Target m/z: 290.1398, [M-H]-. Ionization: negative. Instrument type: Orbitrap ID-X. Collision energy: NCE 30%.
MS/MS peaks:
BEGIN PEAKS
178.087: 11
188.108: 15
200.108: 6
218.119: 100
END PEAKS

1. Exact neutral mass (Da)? 291.1471
2. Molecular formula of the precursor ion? C16H20NO4-
3. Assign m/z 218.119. C13H16NO2-
4. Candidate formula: C16H21NO4
5. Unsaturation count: 7
6. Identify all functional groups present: carboxylic acid; amide; benzene ring
7. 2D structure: O=C(O)CCN(Cc1ccccc1)C(=O)C1CCOCC1
